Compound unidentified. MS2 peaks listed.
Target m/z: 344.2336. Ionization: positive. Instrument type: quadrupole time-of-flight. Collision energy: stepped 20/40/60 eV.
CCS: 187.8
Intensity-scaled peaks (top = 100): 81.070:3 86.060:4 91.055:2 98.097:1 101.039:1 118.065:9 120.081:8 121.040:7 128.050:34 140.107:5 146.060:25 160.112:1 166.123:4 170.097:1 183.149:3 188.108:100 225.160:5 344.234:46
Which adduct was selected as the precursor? [M+H]+. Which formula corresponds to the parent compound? C20H29N3O2. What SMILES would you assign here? CC(=O)NC1CCC(NCCCC(=O)N2CCc3ccccc32)CC1. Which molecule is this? N-(4-{[4-(2,3-dihydro-1H-indol-1-yl)-4-oxobutyl]amino}cyclohexyl)acetamide.
